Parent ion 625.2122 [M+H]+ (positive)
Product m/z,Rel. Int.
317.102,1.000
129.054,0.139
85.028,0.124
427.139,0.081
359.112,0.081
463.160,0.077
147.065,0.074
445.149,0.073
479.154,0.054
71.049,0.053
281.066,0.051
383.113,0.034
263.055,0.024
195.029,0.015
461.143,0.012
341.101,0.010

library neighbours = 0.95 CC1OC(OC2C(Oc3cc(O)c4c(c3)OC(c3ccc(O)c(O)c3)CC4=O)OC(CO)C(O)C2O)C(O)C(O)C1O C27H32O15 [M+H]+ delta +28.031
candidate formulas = C29H36O15 (-0.8 ppm), C19H42ClN8O7PS2 (+0.8 ppm), C25H47Cl2O9PS (-1.0 ppm), C24H30F2N10O6S (+1.7 ppm); 471 CHNOPSFCl formulas within 5 ppm
formula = C29H36O15
precursor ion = C29H37O15+
fragments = 427.139 C23H23O8+; 359.112 C19H19O7+; 317.102 C17H17O6+; 129.054 C6H9O3+; 85.028 C4H5O2+
class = Flavonoids
smiles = O=C1CC(c2ccc(OC)c(OC)c2)Oc2cc(OC3OC(COC4OC(C)C(O)C(O)C4O)C(O)C(O)C3O)cc(O)c21
name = Methyl hesperidin
instrument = Orbitrap ID-X
collision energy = NCE 15%
